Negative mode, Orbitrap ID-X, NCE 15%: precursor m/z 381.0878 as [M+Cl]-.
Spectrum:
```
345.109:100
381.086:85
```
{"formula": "C18H14N6O2", "smiles": "Nc1nc(N)c2nc(-c3cccc(O)c3)c(-c3cccc(O)c3)nc2n1"}
